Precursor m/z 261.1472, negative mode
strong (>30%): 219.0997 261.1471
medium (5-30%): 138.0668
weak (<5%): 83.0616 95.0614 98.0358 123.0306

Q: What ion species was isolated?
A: [M-H]-
Q: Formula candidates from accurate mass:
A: C12H18N6O (+1.0 ppm), C12H26N2S2 (+2.8 ppm), C9H19FN6O2 (-3.3 ppm), C17H20F2 (+4.5 ppm), C16H22O3 (-9.2 ppm); 12 CHNOPSFCl formulas within 10 ppm
Q: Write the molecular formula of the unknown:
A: C12H18N6O
Q: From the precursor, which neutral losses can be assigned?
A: C3H6 (propene) to 219.0997
Q: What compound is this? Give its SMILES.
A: Cc1cc(C(=O)NCc2nncn2C(C)C)n(C)n1
Q: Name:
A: 1,3-dimethyl-N-{[4-(propan-2-yl)-4H-1,2,4-triazol-3-yl]methyl}-1H-pyrazole-5-carboxamide
Q: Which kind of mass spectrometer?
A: Bruker timsTOF Pro 2
Q: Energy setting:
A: 20 eV
Q: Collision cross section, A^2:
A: 164.9
